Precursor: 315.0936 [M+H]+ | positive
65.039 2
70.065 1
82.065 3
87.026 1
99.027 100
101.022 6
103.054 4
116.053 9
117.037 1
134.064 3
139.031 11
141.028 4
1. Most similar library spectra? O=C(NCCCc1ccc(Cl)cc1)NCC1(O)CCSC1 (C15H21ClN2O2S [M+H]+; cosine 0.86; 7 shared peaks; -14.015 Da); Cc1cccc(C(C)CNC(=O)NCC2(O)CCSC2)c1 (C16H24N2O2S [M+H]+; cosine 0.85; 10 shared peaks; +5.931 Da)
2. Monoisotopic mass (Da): 314.0856
3. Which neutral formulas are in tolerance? C14H19ClN2O2S (+2.4 ppm), C12H12F6N2O (+3.0 ppm), C14H13F3N2O3 (-4.8 ppm), C9H19FN4O3S2 (-6.2 ppm); 65 CHNOPSFCl formulas within 10 ppm
4. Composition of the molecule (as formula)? C14H19ClN2O2S
5. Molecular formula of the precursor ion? C14H20ClN2O2S+
6. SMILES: O=C(NCCc1ccccc1Cl)NCC1(O)CCSC1
7. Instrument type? Bruker timsTOF Pro 2
8. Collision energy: 40 eV
9. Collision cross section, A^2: 167.3
